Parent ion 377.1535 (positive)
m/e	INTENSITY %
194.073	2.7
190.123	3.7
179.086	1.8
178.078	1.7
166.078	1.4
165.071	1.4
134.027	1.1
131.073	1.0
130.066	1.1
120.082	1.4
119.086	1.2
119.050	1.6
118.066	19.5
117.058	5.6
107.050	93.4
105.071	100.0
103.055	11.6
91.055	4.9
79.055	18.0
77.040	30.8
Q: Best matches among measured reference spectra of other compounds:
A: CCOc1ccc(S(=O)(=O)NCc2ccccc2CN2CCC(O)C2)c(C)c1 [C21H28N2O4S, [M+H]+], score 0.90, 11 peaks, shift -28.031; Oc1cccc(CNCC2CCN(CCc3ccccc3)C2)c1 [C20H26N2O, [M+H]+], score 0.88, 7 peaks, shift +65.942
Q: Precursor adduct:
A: [M+H]+
Q: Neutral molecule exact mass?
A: 376.1457
Q: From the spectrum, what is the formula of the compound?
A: C19H24N2O4S
Q: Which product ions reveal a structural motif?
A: 91.055 = benzyl/tropylium; 77.040 = phenyl
Q: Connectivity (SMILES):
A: O=S(=O)(Cc1ccccc1CNCc1cccc(O)c1)N1CCOCC1
Q: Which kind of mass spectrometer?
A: Bruker timsTOF Pro 2
Q: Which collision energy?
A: 60 eV
Q: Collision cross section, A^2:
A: 188.8
